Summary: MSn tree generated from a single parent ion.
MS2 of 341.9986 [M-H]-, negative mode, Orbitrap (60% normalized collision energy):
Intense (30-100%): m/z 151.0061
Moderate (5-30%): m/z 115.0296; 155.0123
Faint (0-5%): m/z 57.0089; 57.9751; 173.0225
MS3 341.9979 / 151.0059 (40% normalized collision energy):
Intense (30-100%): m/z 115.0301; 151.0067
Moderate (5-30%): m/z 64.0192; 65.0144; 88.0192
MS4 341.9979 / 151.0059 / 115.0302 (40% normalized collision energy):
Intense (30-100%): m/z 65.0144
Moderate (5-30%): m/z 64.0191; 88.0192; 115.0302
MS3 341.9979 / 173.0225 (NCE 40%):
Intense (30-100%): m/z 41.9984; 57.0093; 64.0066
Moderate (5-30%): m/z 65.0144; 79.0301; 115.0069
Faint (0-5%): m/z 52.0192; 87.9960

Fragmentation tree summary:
C12H10Cl2N5OS-, minus C7H4ClNS gives C5H6ClN4O-
Question: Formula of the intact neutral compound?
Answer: C12H11Cl2N5OS
Question: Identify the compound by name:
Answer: 2-[(4-chloro-1-methyl-1H-pyrazol-3-yl)carbonyl]-N-(3-chlorophenyl)hydrazinecarbothioamide
Question: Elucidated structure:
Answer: Cn1cc(Cl)c(C(=O)NNC(=S)Nc2cccc(Cl)c2)n1
